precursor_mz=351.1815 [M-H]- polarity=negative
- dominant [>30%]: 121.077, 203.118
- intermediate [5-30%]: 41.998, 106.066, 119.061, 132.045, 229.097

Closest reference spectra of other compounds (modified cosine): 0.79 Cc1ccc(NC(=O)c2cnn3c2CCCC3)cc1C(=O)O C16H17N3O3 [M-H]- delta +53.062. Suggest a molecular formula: C20H24N4O2. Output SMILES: Cc1ccc(C(=O)NCC2CC2)cc1NC(=O)c1cnn2c1CCCC2. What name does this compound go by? N-{5-[(cyclopropylmethyl)carbamoyl]-2-methylphenyl}-4H,5H,6H,7H-pyrazolo[1,5-a]pyridine-3-carboxamide. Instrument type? Orbitrap ID-X. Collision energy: 45% (normalized).
